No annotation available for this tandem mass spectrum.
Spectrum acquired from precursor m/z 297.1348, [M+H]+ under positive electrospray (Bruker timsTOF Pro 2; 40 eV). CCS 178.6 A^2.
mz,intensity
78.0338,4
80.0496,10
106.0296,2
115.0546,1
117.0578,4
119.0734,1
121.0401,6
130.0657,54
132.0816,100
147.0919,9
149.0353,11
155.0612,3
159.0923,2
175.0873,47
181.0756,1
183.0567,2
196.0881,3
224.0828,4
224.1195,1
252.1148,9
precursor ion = C16H17N4O2+
fragments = 252.1148 C15H14N3O+; 175.0873 C10H11N2O+; 149.0353 C7H5N2O2+; 147.0919 C9H11N2+; 132.0816 C9H10N+; 130.0657 C9H8N+; 121.0401 C6H5N2O+; 80.0496 C5H6N+
neutral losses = CH3NO (formamide (or NH3 + CO)) to 252.1148
formula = C16H16N4O2
smiles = NC(=O)c1ccc(C(=O)N2CCCC2c2ccncc2)cn1
